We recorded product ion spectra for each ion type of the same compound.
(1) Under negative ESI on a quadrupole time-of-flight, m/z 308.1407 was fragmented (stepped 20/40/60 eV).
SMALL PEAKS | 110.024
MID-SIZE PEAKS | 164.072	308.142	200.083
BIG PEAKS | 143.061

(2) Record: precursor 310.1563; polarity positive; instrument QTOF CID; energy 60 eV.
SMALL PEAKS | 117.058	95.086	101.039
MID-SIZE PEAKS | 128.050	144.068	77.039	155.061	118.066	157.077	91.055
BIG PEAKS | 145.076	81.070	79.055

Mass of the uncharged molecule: 309.1480 from 308.1407 as [M-H]-; 309.1490 from 310.1563 as [M+H]+.
Question: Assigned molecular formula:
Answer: C18H19N3O2
Question: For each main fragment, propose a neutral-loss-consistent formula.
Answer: from the [M-H]- precursor, 200.083 C11H10N3O-; 164.072 C9H10NO2-; 143.061 C9H7N2-
Question: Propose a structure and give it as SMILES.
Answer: N(CC(=O)Nc1cccc2cccnc12)C(=O)C1CC=CCC1
